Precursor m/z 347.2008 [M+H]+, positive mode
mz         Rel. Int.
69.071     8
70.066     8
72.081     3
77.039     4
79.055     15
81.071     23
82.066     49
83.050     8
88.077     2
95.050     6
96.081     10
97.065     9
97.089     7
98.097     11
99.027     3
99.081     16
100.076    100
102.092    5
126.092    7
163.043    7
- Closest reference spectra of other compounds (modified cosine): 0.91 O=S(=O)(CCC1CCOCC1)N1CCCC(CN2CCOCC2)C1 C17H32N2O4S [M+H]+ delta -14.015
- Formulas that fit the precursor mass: C17H26N6S (-1.3 ppm), C16H30N2O4S (+2.6 ppm), C21H27FO3 (-2.6 ppm), C17H31FN2S2 (+6.5 ppm); 37 CHNOPSFCl formulas within 10 ppm
- From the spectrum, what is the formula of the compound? C16H30N2O4S
- Composition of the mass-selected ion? C16H31N2O4S+
- Peak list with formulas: 100.076 C5H10NO+; 82.066 C5H8N+; 81.071 C6H9+
- Name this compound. 4-{[(3R)-1-[2-(oxolan-3-yl)ethanesulfonyl]piperidin-3-yl]methyl}morpholine
- Give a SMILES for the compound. C1CC(CCS(=O)(=O)N2CCCC(CN3CCOCC3)C2)CO1
- Instrument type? Bruker timsTOF Pro 2
- Collision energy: 60 eV
- CCS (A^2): 182.4
